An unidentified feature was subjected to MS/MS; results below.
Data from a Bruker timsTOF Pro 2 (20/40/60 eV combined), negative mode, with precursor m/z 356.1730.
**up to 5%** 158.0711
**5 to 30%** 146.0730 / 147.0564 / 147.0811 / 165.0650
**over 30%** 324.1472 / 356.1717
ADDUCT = [M-H]-
FORMULA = C18H23N5O3
SMILES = COc1cc(C(=O)N2CC(OC)CC2c2nc(C3CC3)n[nH]2)cc(C)n1
NAME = 4-[(2S,4R)-2-(3-cyclopropyl-1H-1,2,4-triazol-5-yl)-4-methoxypyrrolidine-1-carbonyl]-2-methoxy-6-methylpyridine
